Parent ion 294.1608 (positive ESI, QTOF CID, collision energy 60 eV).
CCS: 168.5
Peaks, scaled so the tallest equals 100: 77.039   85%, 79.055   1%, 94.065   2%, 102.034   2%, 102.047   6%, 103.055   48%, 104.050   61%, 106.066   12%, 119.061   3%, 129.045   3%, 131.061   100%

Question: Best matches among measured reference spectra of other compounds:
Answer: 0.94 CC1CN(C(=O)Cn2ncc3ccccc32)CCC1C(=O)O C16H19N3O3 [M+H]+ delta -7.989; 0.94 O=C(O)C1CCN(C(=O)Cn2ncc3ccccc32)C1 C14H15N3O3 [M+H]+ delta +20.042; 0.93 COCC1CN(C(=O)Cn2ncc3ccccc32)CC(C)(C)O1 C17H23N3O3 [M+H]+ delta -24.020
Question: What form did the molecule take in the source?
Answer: [M+H]+
Question: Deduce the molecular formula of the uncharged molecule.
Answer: C18H19N3O
Question: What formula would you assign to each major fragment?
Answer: 131.061 C8H7N2+; 119.061 C7H7N2+; 106.066 C7H8N+; 104.050 C7H6N+; 103.055 C8H7+; 102.047 C8H6+; 77.039 C6H5+
Question: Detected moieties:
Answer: amide; benzene ring; pyrazole
Question: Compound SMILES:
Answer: CC(C)N(C(=O)Cn1ncc2ccccc21)c1ccccc1
